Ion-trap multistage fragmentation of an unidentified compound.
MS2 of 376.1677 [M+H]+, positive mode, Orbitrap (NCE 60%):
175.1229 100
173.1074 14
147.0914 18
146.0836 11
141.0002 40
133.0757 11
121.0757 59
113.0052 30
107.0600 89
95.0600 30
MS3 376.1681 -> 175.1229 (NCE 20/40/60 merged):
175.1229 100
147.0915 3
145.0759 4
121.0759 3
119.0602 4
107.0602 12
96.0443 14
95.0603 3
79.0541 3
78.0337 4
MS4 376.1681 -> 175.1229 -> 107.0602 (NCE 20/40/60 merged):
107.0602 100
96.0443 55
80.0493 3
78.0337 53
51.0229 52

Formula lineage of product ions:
C19H26N3O3S+ -(C8H11NO3S)-> C11H15N2+ -(C5H8)-> C6H7N2+
{"formula": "C19H25N3O3S", "smiles": "N(CC1CCN(c2ccccn2)CC1)S(=O)(=O)c1ccccc1OCC"}
